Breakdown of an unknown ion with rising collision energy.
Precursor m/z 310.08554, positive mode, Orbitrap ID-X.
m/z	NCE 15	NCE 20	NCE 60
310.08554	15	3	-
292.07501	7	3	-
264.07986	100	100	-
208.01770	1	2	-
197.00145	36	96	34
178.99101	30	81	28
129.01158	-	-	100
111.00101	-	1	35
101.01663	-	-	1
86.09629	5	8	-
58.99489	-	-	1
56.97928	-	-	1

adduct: [M+H]+
formula: C13H15N3O4S
smiles: CC(C)CC(NC(=O)c1cnc2sccn2c1=O)C(=O)O
